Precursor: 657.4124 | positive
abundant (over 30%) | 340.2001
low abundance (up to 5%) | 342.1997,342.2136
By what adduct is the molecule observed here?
[2M+Na]+
Formula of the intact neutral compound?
C18H27N3O2
Note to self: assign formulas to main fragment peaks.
340.2001 C18H27N3NaO2+
Instrument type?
Bruker timsTOF Pro 2
Energy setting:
20 eV
CCS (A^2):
258.1
